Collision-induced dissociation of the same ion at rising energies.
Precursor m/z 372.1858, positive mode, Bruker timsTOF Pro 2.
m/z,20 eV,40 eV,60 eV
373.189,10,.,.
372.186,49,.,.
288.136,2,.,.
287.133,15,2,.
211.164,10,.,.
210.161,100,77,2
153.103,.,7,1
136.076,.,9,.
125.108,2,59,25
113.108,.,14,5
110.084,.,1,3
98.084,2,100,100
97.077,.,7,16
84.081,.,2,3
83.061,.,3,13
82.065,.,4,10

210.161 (C11H20N3O+) is most intense at low collision energy but is overtaken by 98.084 (C5H10N2+) at high collision energy.
Q: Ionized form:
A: [M+H]+
Q: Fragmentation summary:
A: 287.133 C15H19N4S+, 210.161 C11H20N3O+, 125.108 C7H13N2+, 113.108 C6H13N2+, 98.084 C5H10N2+, 97.077 C5H9N2+, 83.061 C4H7N2+, 82.065 C5H8N+
Q: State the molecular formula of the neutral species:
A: C19H25N5OS
Q: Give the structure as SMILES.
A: CC(C(=O)NC1CC1)N1CCN(Cc2nnc(-c3ccccc3)s2)CC1
